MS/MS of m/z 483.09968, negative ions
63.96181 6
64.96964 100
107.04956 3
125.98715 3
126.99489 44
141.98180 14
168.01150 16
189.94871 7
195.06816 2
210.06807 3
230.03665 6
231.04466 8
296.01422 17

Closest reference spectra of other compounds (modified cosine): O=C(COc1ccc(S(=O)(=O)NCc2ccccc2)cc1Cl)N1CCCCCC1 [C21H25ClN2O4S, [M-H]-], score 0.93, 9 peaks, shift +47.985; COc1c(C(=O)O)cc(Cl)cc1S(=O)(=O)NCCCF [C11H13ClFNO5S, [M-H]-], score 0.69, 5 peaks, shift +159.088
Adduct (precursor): [M+HCOO]-
Molecular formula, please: C20H23ClN2O5S
Determine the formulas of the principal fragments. 296.01422 C13H11ClNO3S-; 64.96964 HO2S-; 63.96181 O2S-
Annotated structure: O=C(COc1ccc(S(=O)(=O)NCc2ccccc2)cc1Cl)NCC1CCCO1
Instrument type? Orbitrap ID-X
Which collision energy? NCE 60
